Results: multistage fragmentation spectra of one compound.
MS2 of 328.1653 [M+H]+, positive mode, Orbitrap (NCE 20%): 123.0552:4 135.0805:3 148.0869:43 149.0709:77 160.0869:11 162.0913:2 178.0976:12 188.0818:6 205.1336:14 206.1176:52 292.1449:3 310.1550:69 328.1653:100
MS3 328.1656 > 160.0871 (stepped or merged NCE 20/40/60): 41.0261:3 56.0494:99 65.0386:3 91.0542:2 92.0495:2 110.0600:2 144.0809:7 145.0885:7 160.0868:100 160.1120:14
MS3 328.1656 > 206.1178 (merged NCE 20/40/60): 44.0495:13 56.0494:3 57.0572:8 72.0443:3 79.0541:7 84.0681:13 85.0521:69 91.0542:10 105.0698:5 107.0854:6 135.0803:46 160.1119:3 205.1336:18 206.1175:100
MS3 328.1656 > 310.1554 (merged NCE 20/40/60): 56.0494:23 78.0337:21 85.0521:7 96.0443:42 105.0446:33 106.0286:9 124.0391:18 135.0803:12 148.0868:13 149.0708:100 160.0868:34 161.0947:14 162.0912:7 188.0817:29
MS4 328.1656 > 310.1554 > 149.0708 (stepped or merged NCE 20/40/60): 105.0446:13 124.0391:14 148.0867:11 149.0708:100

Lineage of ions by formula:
C18H22N3O3+ -(C9H12O3)-> C9H10N3+
C18H22N3O3+ -(C6H6N2O)-> C12H16NO2+
C18H22N3O3+ -(H2O)-> C18H20N3O2+ -(C10H11NO)-> C8H9N2O+
What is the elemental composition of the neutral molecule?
C18H21N3O3
Structural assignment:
Cc1ccc(OCC(=O)NCCNC(=O)c2ccccn2)cc1C
